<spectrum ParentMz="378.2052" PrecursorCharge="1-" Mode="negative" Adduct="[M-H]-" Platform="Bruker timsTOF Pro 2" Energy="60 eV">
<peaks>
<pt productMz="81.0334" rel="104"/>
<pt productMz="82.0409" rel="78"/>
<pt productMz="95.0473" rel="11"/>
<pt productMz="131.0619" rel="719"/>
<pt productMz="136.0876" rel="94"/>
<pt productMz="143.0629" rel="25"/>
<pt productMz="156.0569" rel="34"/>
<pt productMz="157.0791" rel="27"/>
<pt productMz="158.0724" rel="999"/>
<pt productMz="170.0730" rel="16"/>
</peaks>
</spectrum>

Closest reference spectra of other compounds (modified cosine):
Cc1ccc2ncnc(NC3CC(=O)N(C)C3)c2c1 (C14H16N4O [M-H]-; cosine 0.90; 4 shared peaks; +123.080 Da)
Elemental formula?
C20H25N7O
Major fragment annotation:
158.0724 C9H8N3-, 156.0569 C9H6N3-, 136.0876 C7H10N3-, 131.0619 C8H7N2-, 82.0409 C3H4N3-
Structure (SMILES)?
CCNC(=O)Nc1c[nH]nc1C1CCCN(c2ncnc3ccc(C)cc23)C1
